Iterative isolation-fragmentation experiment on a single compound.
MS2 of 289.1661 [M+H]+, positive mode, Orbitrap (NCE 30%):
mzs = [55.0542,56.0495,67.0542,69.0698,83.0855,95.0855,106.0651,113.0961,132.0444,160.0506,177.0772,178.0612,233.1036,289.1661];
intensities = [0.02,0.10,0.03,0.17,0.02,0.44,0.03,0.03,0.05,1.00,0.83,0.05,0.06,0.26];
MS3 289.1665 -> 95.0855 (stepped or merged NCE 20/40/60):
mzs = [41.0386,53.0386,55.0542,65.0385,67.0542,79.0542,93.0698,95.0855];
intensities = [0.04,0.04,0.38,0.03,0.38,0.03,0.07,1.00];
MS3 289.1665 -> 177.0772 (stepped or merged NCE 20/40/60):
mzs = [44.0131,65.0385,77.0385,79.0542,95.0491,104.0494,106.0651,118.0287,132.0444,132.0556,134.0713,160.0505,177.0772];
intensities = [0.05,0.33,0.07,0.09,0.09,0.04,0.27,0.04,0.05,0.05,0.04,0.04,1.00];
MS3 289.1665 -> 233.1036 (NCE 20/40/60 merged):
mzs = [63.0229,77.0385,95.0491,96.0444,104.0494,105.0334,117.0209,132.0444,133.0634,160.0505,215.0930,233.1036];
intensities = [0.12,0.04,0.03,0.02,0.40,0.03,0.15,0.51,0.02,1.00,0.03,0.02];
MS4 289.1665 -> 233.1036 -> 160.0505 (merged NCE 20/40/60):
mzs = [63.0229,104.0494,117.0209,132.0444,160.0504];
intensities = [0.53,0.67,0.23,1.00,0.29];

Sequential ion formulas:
C15H21N4O2+ -(C8H10N4O2)-> C7H11+
C15H21N4O2+ -(C7H12O)-> C8H9N4O+
C15H21N4O2+ -(C4H8)-> C11H13N4O2+ -(C3H7NO)-> C8H6N3O+
Q: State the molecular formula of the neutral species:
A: C15H20N4O2
Q: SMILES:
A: Cn1nnc2cc(C(=O)NC3CCOC(C)(C)C3)ccc21
Q: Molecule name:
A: N-(2,2-dimethyloxan-4-yl)-1-methyl-1H-1,2,3-benzotriazole-5-carboxamide
